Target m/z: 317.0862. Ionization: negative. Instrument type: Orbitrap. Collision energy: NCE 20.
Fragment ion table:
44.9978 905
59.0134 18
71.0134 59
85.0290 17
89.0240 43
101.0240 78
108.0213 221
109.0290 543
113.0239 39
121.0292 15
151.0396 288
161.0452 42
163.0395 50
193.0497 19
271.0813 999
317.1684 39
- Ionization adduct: [M+HCOO]-
- Mass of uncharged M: 272.0896
- Molecular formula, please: C12H16O7
- Annotate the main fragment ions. 271.0813 C12H15O7-; 109.0290 C6H5O2-; 44.9978 CHO2-
- Parent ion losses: CH2O2 (formic acid from the adduct) to 271.0813
- Any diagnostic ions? 113.0239 = hexuronic-acid or hexose ring fragment
- Substructures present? phenol; alcohol; glycoside; benzene ring
- Structure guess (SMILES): OCC1OC(Oc2ccc(O)cc2)C(O)C(O)C1O
- Taxonomic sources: Arctostaphylos uva-ursi, Pyrus communis and others
